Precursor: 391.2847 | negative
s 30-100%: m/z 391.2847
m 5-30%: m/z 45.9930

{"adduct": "[M-H]-", "candidate_formulas": "C22H42F2OS (-1.2 ppm), C25H41FS (+1.7 ppm), C24H40O4 (-1.7 ppm); 10 CHNOPSFCl formulas within 5 ppm", "formula": "C24H40O4", "instrument": "Orbitrap ID-X", "collision_energy": "NCE 60"}
